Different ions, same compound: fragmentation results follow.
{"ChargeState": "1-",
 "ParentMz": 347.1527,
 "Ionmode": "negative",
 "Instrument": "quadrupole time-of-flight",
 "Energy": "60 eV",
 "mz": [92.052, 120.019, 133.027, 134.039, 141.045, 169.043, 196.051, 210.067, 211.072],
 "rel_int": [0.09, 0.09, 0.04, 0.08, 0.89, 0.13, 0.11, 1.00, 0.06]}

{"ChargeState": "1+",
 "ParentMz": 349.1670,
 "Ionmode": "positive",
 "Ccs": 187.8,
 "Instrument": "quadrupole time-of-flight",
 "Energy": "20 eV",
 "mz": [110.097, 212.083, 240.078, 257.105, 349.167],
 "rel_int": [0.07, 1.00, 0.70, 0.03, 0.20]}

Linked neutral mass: 348.1600 from 347.1527 as [M-H]-; 348.1597 from 349.1670 as [M+H]+
formula: C20H20N4O2
fragments: from the [M-H]- precursor, 210.067 C12H8N3O-; 196.051 C11H6N3O-; 141.045 C9H5N2-; 120.019 C5H2N3O-; 92.052 C6H6N-
smiles: N1(CC(=O)N2C3C=CCC2CC3)Cc2c(cnn2-c2ccccc2)C1=O
